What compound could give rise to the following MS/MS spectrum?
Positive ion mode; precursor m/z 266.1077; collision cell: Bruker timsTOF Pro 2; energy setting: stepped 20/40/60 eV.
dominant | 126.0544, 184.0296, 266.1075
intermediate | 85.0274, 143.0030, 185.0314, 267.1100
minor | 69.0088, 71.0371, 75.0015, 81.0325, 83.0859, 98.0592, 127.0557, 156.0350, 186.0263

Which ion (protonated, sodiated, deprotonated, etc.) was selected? [M+H]+
MONOISOTOPIC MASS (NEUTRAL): 265.0997
Best-matching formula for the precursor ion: C11H16N5OS+
Interpreted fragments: 184.0296 C5H6N5OS+
Write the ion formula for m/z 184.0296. C5H6N5OS+
The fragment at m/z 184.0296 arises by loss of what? C6H10
Formula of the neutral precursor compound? C11H15N5OS
How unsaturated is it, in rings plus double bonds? 7
Groups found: phenol, thioether
Assigned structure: Cc1nn2c(SCC3CCCC3)nnc2nc1O
Identify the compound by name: 3-[(cyclopentylmethyl)sulfanyl]-6-methyl-[1,2,4]triazolo[4,3-b][1,2,4]triazin-7-ol
